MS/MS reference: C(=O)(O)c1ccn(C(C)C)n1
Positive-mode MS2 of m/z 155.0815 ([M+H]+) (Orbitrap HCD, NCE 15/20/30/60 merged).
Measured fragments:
ms2 = [(40.0183, 25), (41.0386, 71), (43.0542, 49), (67.0179, 45), (95.0239, 532), (109.0757, 21), (113.0345, 104), (137.0708, 489), (155.0814, 999)]
